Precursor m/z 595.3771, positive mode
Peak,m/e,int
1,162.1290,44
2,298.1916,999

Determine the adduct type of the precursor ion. [2M+H]+. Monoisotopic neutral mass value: 297.1841. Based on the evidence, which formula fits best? C18H23N3O. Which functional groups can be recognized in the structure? amide; benzene ring; pyrrolidine; pyrazole. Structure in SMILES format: Cc1ccccc1C1CCN(C(=O)Cc2c(C)n[nH]c2C)C1. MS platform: Bruker timsTOF Pro 2. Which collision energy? 40 eV. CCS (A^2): 264.6.
